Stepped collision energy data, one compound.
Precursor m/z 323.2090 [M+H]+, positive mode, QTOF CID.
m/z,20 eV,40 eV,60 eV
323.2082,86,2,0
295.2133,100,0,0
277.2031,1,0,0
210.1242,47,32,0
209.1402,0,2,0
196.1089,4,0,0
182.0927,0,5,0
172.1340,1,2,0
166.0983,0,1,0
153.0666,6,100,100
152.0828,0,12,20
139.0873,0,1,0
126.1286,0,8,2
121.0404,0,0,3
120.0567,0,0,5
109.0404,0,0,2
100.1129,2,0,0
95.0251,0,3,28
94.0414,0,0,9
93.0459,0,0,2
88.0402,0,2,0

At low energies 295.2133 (C15H27N4O2+) dominates the spectrum; 153.0666 (C7H9N2O2+) does so at high energies.
1. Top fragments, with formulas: 295.2133 C15H27N4O2+, 210.1242 C10H16N3O2+, 153.0666 C7H9N2O2+, 152.0828 C7H10N3O+, 95.0251 C4H3N2O+
2. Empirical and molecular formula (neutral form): C16H26N4O3
3. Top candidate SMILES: COCCn1ccc(C(=O)N2CCCNC(=O)C2CC(C)C)n1
